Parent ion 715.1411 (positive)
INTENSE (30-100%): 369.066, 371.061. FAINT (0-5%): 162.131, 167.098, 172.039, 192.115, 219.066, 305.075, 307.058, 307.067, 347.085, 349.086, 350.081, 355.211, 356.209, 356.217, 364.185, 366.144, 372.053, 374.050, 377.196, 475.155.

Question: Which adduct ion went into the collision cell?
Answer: [2M+Na]+
Question: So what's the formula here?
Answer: C14H19ClN2O4S
Question: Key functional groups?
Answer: amide, sulfonamide, benzene ring, piperazine, aryl chloride
Question: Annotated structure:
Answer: CCOc1cc(S(=O)(=O)N2CCN(C(C)=O)CC2)ccc1Cl
Question: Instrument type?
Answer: Bruker timsTOF Pro 2
Question: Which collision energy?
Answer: stepped 20/40/60 eV
Question: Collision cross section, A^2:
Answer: 276.5
